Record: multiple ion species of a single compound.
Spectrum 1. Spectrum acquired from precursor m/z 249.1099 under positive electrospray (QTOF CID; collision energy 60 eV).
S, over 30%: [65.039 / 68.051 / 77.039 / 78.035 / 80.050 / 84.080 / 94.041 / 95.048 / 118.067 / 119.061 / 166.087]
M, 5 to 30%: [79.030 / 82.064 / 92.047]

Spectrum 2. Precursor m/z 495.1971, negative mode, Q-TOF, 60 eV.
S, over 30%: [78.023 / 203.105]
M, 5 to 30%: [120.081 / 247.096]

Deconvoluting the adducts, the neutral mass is 248.1026 from 249.1099 as [M+H]+; 248.1022 from 495.1971 as [2M-H]-.
From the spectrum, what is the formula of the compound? C10H12N6O2. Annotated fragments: from the [2M-H]- precursor, 247.096 C10H11N6O2-; 203.105 C9H11N6-. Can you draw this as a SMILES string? O=C(O)C1CCCN(c2ccc3nnnn3n2)C1.
